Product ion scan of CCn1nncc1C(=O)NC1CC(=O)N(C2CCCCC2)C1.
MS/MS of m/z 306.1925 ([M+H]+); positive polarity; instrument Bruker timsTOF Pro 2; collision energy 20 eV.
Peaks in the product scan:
306.1931(100) C15H24N5O2+|224.1147(77) C9H14N5O2+|166.1231(61) C10H16NO+|84.0446(12) C4H6NO+|141.0777(6) C5H9N4O+|113.0716(2) C5H9N2O+
CCS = 180.3
